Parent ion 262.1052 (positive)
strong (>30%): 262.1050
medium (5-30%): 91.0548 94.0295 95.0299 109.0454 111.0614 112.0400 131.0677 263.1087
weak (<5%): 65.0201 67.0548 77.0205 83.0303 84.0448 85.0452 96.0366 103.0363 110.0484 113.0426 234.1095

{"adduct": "[M+H-H2O]+", "neutral_mass": "279.1082", "candidate_formulas": "C12H16F3NO3 (+0.9 ppm), C8H15F2N7S (+2.6 ppm), C15H15F2NO2 (+5.0 ppm), C9H17N3O7 (+6.6 ppm), C10H16ClF2N5 (+8.1 ppm); 22 CHNOPSFCl formulas within 10 ppm", "formula": "C12H16F3NO3", "smiles": "O=C(O)C1CC1C(=O)NC(C1CCCC1)C(F)(F)F", "instrument": "Bruker timsTOF Pro 2", "collision_energy": "20/40/60 eV combined", "ccs": "153.6"}
